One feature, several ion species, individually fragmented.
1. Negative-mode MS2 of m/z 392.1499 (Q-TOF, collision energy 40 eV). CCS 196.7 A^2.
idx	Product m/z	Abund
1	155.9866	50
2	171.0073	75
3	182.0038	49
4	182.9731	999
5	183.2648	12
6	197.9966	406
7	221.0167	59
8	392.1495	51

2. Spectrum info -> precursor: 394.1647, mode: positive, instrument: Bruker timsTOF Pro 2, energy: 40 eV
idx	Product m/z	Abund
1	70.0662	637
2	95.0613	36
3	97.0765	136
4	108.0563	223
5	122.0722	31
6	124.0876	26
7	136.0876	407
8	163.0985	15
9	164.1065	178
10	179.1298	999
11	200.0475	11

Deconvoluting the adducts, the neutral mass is 393.1572 from 392.1499 as [M-H]-; 393.1574 from 394.1647 as [M+H]+.
{"formula": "C18H24ClN5O3", "fragments": "from the [M+H]+ precursor, 179.1298 C9H15N4+; 136.0876 C7H10N3+; 108.0563 C5H6N3+; 97.0765 C5H9N2+; 70.0662 C4H8N+", "smiles": "COc1cc(NC(=O)CN2CCN(c3cnn(C)c3)CC2)c(OC)cc1Cl"}
